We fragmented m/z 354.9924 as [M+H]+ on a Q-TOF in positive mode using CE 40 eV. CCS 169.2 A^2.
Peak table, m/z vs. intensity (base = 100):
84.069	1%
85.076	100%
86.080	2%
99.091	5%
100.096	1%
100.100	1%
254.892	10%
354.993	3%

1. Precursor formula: C11H14BrF2N2O2S+
2. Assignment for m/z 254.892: C6H2BrF2O2S+
3. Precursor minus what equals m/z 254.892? C5H12N2
4. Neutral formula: C11H13BrF2N2O2S
5. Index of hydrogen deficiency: 5
6. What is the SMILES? c1(S(=O)(=O)N2CCNC(C)C2)cc(Br)c(F)cc1F
7. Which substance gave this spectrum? 1-(5-bromo-2,4-difluorobenzenesulfonyl)-3-methylpiperazine
